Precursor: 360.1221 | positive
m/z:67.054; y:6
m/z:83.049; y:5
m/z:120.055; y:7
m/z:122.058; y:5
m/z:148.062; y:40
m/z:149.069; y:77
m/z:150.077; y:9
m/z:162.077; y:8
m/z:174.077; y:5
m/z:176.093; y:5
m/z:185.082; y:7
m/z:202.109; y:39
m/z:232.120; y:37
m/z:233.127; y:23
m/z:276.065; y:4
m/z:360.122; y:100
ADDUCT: [M+H]+
FORMULA: C17H18ClN5O2
PRECURSOR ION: C17H19ClN5O2+
CLASS: Pyrazolopyrimidines / Pyrazolo3,4-dpyrimidines
SMILES: Nc1ncnc2c1c(COc1cccc(Cl)c1)nn2C1CCOCC1
INSTRUMENT: Orbitrap ID-X
COLLISION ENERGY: NCE 20/45/60 merged
